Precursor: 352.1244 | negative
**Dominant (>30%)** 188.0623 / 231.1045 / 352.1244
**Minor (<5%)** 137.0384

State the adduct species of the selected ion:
[M-H]-
Monoisotopic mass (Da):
353.1322
Formulas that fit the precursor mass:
C15H20FN5O2S (-1.4 ppm), C13H23NO10 (-1.5 ppm), C9H23Cl2F2N7O (+2.1 ppm), C8H23ClF2N7O2P (+2.6 ppm), C12H21F2N5O3S (-4.6 ppm); 32 CHNOPSFCl formulas within 5 ppm
What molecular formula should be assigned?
C15H20FN5O2S
What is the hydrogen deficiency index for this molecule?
8
Proposed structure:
CC(C)NS(=O)(=O)N1CCN(c2ncnc3c(F)cccc23)CC1
Instrument:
Orbitrap ID-X
Which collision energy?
NCE 20%
